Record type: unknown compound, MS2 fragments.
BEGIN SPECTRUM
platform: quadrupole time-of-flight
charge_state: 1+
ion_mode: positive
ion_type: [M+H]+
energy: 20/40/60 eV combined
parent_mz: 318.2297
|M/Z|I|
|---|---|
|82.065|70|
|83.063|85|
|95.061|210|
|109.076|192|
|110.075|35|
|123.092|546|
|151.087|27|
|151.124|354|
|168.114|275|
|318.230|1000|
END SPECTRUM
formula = C17H27N5O
smiles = Cc1nn(C)c(C)c1CC(=O)NC(c1cnn(C)c1)C(C)(C)C
name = N-[2,2-dimethyl-1-(1-methyl-1H-pyrazol-4-yl)propyl]-2-(1,3,5-trimethyl-1H-pyrazol-4-yl)acetamide
